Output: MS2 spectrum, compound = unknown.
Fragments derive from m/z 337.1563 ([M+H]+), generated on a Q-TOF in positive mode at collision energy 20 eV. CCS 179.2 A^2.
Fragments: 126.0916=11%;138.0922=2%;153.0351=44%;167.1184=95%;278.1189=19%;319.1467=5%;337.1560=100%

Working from [M+H]+: M = 337.1563 - 1.0073 = 336.1490 Da.
A 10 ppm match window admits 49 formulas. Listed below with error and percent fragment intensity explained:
C17H21FN2O4 +1.5 ppm, 100%
C13H20N8OS +2.8 ppm, 100%
C20H20N2O3 +4.9 ppm, 100%
C10H18F2N8O3 +6.0 ppm, 100%
Equal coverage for C17H21FN2O4 and C20H20N2O3 in the MS/MS; the formula we report is C17H21FN2O4 (+1.5 ppm, RDBE 8).
Observed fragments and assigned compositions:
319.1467 C17H20FN2O3+, loss of water (H2O)
278.1189 C15H17FNO3+, loss of C2H5NO
167.1184 C9H15N2O+, loss of C8H7FO3
153.0351 C8H6FO2+, loss of C9H16N2O2
126.0916 C7H12NO+, loss of C10H10FNO3
Observed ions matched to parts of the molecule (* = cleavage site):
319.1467 *Cc1ccc(C(=O)N2CC3COCCC3(C(=O)NC)C2)cc1F
278.1189 *C12CCOCC1CN(C(=O)c1ccc(CO)c(F)c1)C2
153.0351 *C(=O)c1ccc(CO)c(F)c1
126.0916 *N1CC2COCCC2(*)C1
What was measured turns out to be CNC(=O)C12CCOCC1CN(C(=O)c1ccc(CO)c(F)c1)C2, i.e. C17H21FN2O4.
